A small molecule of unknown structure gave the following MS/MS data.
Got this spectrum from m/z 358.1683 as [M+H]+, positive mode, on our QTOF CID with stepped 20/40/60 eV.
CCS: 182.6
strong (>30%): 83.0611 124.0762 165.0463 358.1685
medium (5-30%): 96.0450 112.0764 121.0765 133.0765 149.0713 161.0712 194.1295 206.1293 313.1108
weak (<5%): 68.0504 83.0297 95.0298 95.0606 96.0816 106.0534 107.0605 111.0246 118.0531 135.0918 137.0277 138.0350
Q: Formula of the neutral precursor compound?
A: C18H20FN5O2
Q: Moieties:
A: lactam; aniline nitrogen; benzene ring; imidazole; aryl fluoride
Q: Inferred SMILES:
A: CCN1C(=O)CC(CNc2nc3cc(F)ccc3o2)C1c1nccn1C
Q: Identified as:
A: (4S,5R)-1-ethyl-4-{[(5-fluoro-1,3-benzoxazol-2-yl)amino]methyl}-5-(1-methyl-1H-imidazol-2-yl)pyrrolidin-2-one
